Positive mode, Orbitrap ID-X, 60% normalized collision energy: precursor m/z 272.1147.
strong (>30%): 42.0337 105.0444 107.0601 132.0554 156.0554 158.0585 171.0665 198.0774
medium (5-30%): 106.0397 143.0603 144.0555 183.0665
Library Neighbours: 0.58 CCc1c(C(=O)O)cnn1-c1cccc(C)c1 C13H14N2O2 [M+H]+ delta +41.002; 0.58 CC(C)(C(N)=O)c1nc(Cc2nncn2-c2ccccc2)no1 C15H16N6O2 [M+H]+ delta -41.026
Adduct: [M+H]+
Formula: C13H13N5O2
Fragments: 198.0774 C10H8N5+, 183.0665 C10H7N4+, 107.0601 C6H7N2+
Smiles: c1(-c2cnn(CC)c2C)ccnc2cc(C(=O)O)nn12
